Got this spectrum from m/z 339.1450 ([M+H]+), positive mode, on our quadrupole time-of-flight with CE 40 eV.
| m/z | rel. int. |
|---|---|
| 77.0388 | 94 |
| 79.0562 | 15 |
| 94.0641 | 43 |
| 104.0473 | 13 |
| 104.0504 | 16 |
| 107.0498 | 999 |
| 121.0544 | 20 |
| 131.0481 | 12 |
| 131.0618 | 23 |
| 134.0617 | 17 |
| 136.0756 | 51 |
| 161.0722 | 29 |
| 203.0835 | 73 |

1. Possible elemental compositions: C18H18N4O3 (-0.5 ppm), C17H26Cl2F2 (-0.7 ppm), C13H19ClN8O (+2.0 ppm), C12H23ClF4N2O2 (-2.1 ppm), C11H18N10OS (-2.5 ppm); 53 CHNOPSFCl formulas within 10 ppm
2. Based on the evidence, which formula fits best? C18H18N4O3
3. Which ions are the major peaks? 136.0756 C8H10NO+; 107.0498 C7H7O+; 77.0388 C6H5+
4. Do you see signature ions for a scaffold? 77.0388 = phenyl
5. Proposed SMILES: c1(NC(=O)NC(c2noc(C)n2)c2ccccc2OC)ccccc1
